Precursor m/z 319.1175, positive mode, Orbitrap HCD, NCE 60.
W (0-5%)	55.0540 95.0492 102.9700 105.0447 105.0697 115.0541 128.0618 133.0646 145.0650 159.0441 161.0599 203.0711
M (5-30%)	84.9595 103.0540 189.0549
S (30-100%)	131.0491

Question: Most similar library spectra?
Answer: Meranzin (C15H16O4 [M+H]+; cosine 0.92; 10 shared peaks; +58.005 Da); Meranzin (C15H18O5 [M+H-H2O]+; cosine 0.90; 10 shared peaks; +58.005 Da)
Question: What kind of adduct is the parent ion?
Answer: [M+H]+
Question: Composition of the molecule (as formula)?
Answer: C17H18O6
Question: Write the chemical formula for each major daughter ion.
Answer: 189.0549 C11H9O3+; 131.0491 C9H7O+; 103.0540 C8H7+
Question: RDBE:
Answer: 9
Question: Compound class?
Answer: Phenylpropanoids and polyketides / Coumarins and derivatives
Question: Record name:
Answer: Hainanmurpanin
Question: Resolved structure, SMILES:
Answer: COc1ccc2ccc(=O)oc2c1C(OC(C)=O)C(=O)C(C)C
